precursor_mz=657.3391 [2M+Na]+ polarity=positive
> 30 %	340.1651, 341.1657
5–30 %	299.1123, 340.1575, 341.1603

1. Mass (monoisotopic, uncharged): 317.1739
2. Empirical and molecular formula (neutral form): C17H23N3O3
3. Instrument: Bruker timsTOF Pro 2
4. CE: 40 eV
